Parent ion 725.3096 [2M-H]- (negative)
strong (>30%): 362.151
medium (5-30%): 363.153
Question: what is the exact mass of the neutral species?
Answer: 363.1583
Question: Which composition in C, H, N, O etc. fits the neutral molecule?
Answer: C21H21N3O3
Question: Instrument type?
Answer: Bruker timsTOF Pro 2
Question: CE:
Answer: 20 eV
Question: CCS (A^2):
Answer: 261.9
